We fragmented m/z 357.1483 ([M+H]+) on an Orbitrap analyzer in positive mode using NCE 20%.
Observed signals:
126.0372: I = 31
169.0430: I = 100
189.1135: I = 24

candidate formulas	C11H22ClF5N4O (+2.2 ppm), C15H26ClFO6 (+2.3 ppm), C17H20N6OS (-2.5 ppm), C10H22F5N4O2P (+2.7 ppm), C9H18F6N6O2 (+4.2 ppm); 40 CHNOPSFCl formulas within 5 ppm
formula	C17H20N6OS
fragments	189.1135 C10H13N4+; 169.0430 C7H9N2OS+; 126.0372 C6H8NS+
smiles	C(=O)(NC(C)c1nc(C)cs1)N1CCN(c2ccc(C#N)cn2)CC1
name	4-(5-cyanopyridin-2-yl)-N-[1-(4-methyl-1,3-thiazol-2-yl)ethyl]piperazine-1-carboxamide
